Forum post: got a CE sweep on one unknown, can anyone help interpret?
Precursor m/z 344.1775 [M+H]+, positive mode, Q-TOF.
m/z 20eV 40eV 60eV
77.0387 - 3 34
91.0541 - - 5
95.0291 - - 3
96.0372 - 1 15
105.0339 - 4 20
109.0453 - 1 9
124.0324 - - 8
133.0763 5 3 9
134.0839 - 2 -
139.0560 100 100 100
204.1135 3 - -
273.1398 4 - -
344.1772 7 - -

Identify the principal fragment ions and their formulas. 139.0560 C8H8FO+; 105.0339 C7H5O+; 96.0372 C6H5F+; 77.0387 C6H5+. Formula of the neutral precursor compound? C19H22FN3O2. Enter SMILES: CCNC(=O)N1CCc2ccc(NCc3ccc(OC)c(F)c3)cc21.
